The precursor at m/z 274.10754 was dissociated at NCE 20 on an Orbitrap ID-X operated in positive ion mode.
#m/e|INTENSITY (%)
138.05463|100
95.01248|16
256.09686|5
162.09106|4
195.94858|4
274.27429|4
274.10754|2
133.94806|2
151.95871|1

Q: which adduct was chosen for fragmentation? [M+H]+. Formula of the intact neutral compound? C15H15NO4. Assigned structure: c12ccccc1OCCN(C(=O)c1ccoc1)C2CO.
